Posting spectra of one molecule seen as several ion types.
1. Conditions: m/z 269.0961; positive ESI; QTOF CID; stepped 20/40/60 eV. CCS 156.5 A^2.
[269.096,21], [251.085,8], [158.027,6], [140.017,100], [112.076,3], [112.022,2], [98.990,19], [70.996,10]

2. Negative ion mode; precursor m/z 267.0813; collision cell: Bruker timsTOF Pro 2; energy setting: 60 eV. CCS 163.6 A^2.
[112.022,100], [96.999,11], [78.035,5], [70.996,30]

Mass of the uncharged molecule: 268.0888 from 269.0961 as [M+H]+; 268.0886 from 267.0813 as [M-H]-.
FORMULA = C12H16N2O3S
FRAGMENTS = from the [M-H]- precursor, 112.022 C5H6NS-; 96.999 C4H3NS-; 78.035 C5H4N-
SMILES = Cc1nc(C(=O)N2CCCC(C(=O)O)C2)c(C)s1
